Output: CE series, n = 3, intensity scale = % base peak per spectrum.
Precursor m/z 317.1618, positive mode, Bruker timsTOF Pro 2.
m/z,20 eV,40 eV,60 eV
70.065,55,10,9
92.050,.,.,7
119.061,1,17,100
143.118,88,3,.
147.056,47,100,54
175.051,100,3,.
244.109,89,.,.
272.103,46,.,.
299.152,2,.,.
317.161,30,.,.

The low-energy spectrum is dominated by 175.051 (C9H7N2O2+), the high-energy spectrum by 119.061 (C7H7N2+).
- Name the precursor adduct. [M+H]+
- Molecular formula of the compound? C16H20N4O3
- 2D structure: CN(C)C(=O)C1CCCN1C(=O)Cn1c(=O)[nH]c2ccccc21
